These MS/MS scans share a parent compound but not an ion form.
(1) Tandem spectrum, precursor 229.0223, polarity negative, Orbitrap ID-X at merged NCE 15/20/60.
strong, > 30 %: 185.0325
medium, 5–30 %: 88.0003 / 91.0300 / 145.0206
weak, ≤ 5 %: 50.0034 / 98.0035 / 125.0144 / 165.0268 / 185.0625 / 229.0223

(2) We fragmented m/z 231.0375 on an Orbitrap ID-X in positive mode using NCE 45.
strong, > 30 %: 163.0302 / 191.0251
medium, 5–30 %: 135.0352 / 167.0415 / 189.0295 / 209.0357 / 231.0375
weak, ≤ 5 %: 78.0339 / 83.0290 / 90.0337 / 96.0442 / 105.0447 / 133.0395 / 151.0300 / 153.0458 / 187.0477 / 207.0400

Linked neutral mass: 230.0296 from 229.0223 as [M-H]-, 230.0302 from 231.0375 as [M+H]+
formula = C9H5F3N2O2
fragments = from the [M-H]- precursor, 185.0325 C8H4F3N2-, 165.0268 C8H3F2N2-, 145.0206 C8H2FN2-, 98.0035 C7N-
smiles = O=C(O)c1c(C(F)(F)F)nc2ccccn12
